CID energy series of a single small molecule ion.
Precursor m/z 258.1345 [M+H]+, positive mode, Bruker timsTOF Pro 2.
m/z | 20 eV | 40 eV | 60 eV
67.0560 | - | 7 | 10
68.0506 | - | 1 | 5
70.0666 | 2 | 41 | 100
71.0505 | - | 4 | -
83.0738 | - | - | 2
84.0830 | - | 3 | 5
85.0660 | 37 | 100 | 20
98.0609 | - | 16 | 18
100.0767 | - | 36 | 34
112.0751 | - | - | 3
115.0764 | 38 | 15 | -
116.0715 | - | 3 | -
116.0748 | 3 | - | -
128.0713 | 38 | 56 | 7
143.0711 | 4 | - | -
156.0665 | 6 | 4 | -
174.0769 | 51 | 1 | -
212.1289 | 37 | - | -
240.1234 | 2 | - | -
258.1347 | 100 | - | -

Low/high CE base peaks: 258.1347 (C12H20NO5+) / 70.0666 (C4H8N+).
1. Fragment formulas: 212.1289 C11H18NO3+, 174.0769 C7H12NO4+, 128.0713 C6H10NO2+, 115.0764 C6H11O2+, 100.0767 C5H10NO+, 98.0609 C5H8NO+, 85.0660 C5H9O+, 70.0666 C4H8N+
2. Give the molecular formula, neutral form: C12H19NO5
3. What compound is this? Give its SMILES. O=C(O)C1CCCN1C(=O)COCC1CCCO1
4. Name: (2R)-1-{2-[(oxolan-2-yl)methoxy]acetyl}pyrrolidine-2-carboxylic acid
